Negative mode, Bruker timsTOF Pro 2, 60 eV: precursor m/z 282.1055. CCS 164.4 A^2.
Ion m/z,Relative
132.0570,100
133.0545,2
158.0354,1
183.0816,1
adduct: [M-H]-
neutral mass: 283.1121
candidate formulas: C13H15F2N3O2 (-1.6 ppm), C16H14FN3O (+2.4 ppm), C14H19FNO2P (-3.4 ppm), C15H19ClFNO (-4.0 ppm), C11H20F2NO3P (-7.5 ppm); 21 CHNOPSFCl formulas within 10 ppm
formula: C16H14FN3O
smiles: O=C(CCc1ccccc1F)Nc1nc2ccccc2[nH]1
